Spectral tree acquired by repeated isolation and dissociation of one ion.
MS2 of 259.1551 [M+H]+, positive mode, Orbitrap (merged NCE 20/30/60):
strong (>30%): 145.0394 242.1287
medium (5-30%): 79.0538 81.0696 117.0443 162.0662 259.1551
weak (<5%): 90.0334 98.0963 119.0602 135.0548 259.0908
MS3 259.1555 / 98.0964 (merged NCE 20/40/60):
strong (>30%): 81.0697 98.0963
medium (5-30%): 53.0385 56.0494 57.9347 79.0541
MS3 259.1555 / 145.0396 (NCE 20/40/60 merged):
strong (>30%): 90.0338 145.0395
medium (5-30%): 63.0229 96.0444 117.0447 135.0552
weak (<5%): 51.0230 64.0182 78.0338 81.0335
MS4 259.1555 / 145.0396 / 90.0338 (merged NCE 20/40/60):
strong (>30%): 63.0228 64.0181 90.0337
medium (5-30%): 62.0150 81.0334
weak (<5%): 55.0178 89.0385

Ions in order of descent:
C14H19N4O+, minus C8H7N3O gives C6H12N+
C14H19N4O+, minus C6H14N2 gives C8H5N2O+, minus C2HNO gives C6H4N+
1. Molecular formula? C14H18N4O
2. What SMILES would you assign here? NC1CCC(NC(=O)c2cnn3ccccc23)CC1
